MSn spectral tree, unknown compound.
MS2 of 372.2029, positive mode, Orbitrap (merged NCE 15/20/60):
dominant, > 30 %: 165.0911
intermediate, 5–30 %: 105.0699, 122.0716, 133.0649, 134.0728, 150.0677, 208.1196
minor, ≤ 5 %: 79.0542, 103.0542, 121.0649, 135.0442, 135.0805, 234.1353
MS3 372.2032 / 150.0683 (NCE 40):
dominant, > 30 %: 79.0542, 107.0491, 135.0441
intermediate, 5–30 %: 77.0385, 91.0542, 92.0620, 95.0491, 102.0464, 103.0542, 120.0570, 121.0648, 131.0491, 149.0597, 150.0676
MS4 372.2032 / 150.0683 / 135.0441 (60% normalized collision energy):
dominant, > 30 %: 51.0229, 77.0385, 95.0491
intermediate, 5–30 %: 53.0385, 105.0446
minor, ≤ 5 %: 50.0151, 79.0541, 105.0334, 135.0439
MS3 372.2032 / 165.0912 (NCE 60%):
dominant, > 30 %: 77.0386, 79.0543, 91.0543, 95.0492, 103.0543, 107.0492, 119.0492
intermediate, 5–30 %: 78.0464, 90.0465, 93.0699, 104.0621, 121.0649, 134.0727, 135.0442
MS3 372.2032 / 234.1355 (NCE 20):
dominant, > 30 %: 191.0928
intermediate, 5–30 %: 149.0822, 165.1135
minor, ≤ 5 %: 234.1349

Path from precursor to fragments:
C19H26N5O3+, minus C10H16N5O gives C9H10O2+, minus CH3 gives C8H7O2+
C19H26N5O3+, minus C9H13N5O gives C10H13O2+
C19H26N5O3+, minus C8H10O2 gives C11H16N5O+
{"adduct": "[M+H]+", "formula": "C19H25N5O3", "smiles": "COc1ccc(C(C)NC(=O)N2CCN(c3ncccn3)CC2)cc1OC"}
